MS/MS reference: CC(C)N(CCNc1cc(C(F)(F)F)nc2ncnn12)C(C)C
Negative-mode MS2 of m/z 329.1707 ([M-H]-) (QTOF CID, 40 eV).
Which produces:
329.1703 / 10 | 271.0922 / 3 | 215.0423 / 50 | 214.0346 / 100 | 202.0345 / 2 | 195.0360 / 8 | 188.0314 / 7 | 187.0239 / 5 | 186.0217 / 5 | 160.0127 / 20 | 119.0358 / 5
CCS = 178.3
